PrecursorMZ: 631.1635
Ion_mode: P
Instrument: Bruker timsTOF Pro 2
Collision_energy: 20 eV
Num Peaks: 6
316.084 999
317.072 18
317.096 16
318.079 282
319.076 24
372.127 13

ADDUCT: [2M+H]+
FORMULA: C16H14ClN3O2
